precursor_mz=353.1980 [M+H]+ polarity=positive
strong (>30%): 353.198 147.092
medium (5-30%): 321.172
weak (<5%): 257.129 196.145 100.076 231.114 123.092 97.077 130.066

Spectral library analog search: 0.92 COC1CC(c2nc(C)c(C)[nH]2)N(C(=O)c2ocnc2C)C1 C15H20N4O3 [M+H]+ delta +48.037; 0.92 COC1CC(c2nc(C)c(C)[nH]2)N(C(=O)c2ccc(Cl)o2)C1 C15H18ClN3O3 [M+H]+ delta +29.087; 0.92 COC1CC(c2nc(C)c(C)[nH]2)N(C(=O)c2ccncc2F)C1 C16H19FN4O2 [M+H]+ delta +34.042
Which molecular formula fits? C20H24N4O2
Parent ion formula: C20H25N4O2+
Fragmentation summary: 321.172 C19H21N4O+, 257.129 C15H17N2O2+, 147.092 C9H11N2+
Which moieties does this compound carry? amide; methoxy; benzene ring; indole; pyrrolidine; imidazole
Proposed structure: COC1CC(c2nc(C)c(C)[nH]2)N(C(=O)Cc2c[nH]c3ccccc23)C1
Which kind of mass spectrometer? Bruker timsTOF Pro 2
Which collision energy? 20 eV
Collision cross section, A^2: 184.0
